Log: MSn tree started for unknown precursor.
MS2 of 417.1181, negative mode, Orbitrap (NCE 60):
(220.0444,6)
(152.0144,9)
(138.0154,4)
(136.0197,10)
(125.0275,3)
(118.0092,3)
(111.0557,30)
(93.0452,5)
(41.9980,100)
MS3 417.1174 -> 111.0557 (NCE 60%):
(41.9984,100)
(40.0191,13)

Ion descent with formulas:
C20H16F3N4O3- -(C15H9F3N2O2)-> C5H7N2O-
ADDUCT: [M-H]-
FORMULA: C20H17F3N4O3
SMILES: COc1ccc(NC(=O)N2CCCC2c2nc(-c3ccc(F)cc3F)no2)cc1F
NAME: 2-[3-(2,4-difluorophenyl)-1,2,4-oxadiazol-5-yl]-N-(3-fluoro-4-methoxyphenyl)pyrrolidine-1-carboxamide
